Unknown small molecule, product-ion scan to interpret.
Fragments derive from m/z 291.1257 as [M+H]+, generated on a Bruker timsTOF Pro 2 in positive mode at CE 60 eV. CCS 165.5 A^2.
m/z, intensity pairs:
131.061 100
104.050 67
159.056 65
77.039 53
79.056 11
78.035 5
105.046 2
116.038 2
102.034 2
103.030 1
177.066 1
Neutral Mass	290.1179
Precursor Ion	C14H16FN4O2+
Fragments	159.056 C9H7N2O+; 131.061 C5H8FN2O+; 104.050 C4H7FNO+
Formula	C14H15FN4O2
Rdbe	9
Groups	amide, pyridine, pyrrolidine, imidazole
Smiles	Cc1ccn2cc(C(=O)N3CC(F)CC3C(N)=O)nc2c1
